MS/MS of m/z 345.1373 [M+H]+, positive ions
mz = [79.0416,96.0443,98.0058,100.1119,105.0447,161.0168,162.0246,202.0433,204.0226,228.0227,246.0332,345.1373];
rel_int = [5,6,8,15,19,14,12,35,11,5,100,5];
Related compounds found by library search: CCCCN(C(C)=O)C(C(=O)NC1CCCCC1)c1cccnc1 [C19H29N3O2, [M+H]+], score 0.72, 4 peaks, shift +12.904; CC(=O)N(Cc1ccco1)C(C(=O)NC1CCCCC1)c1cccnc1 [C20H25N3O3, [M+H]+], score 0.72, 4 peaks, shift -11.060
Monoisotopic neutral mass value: 344.1307
Possible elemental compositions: C13H25FO7S (-1.4 ppm), C17H20N4O2S (-2.0 ppm), C17H17F5N2 (-3.4 ppm), C16H25Cl2F3 (+4.3 ppm); 34 CHNOPSFCl formulas within 5 ppm
Assigned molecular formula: C17H20N4O2S
Annotate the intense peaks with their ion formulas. 246.0332 C11H8N3O2S+; 228.0227 C11H6N3OS+; 204.0226 C9H6N3OS+; 202.0433 C10H8N3S+; 162.0246 C8H6N2S+; 161.0168 C8H5N2S+; 100.1119 C6H14N+; 96.0443 C5H6NO+
What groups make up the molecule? amide; pyridine; piperidine
Structure, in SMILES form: CC(=O)Nc1c(-c2ccccn2)nsc1C(=O)N1CCC(C)CC1
Molecule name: N-[5-(4-METHYLPIPERIDINE-1-CARBONYL)-3-(PYRIDIN-2-YL)-1,2-THIAZOL-4-YL]ACETAMIDE
Which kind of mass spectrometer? Orbitrap ID-X, MSn scans merged into one pseudo-MS2
Energy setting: stepped or merged NCE 15/20/40/60
